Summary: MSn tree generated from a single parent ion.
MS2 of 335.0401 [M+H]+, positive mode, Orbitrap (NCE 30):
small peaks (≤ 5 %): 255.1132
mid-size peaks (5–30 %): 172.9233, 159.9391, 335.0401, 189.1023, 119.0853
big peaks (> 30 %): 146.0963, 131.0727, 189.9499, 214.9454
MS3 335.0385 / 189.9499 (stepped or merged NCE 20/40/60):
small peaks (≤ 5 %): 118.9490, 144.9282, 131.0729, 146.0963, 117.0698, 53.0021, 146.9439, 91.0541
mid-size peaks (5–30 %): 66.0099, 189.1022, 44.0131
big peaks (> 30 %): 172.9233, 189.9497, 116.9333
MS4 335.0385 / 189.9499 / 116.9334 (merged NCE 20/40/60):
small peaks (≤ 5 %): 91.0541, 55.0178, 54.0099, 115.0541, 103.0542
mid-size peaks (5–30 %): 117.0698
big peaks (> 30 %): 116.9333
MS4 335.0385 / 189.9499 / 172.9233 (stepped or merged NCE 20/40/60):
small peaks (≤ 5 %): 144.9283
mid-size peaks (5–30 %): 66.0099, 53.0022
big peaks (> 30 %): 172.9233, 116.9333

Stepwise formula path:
C15H16BrN2O2+, minus C10H11N gives C5H5BrNO2+, minus C2H3NO2 gives C3H2Br+
C15H16BrN2O2+, minus C10H11N gives C5H5BrNO2+, minus H3N gives C5H2BrO2+
{"formula": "C15H15BrN2O2", "smiles": "Brc1ccc(C(=O)NN=Cc2c(C)cc(C)cc2C)o1"}
